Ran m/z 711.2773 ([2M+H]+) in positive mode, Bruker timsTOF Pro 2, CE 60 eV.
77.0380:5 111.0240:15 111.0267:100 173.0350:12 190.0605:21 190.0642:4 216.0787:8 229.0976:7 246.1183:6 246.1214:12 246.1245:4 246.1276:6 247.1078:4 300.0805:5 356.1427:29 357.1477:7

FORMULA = C19H21N3O2S
FRAGMENTS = 356.1427 C19H22N3O2S+, 173.0350 C9H5N2O2+, 111.0267 C6H7S+
DIAGNOSTIC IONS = 77.0380 = phenyl
SMILES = C(C(C)C)n1nc(C(=O)NC(C)c2cccs2)c2ccccc2c1=O
